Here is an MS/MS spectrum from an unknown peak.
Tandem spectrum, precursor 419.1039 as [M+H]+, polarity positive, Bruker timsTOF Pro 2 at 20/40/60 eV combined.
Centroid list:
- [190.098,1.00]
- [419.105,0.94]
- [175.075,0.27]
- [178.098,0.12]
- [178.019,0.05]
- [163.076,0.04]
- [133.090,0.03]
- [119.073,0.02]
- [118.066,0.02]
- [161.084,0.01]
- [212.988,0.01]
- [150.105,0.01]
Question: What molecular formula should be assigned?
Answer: C20H20Cl2N4O2
Question: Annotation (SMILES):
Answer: Cc1nc2c(c(C)c1CNC(=O)C1CC1c1ccc(Cl)c(Cl)c1)c(=O)[nH]n2C
